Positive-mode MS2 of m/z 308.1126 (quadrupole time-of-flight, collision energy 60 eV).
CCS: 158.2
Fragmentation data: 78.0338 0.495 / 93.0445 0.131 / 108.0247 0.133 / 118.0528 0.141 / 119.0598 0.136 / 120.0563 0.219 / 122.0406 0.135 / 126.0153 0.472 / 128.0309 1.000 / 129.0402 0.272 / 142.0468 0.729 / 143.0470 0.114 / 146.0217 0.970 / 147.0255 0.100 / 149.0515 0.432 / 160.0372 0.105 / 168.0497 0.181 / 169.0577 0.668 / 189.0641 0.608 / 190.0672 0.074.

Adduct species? [M+H]+. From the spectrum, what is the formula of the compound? C14H12F3N5. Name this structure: N-methyl-N-({[1,2,4]triazolo[4,3-a]pyridin-3-yl}methyl)-6-(trifluoromethyl)pyridin-2-amine. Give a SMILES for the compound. CN(Cc1nnc2ccccn12)c1cccc(C(F)(F)F)n1.
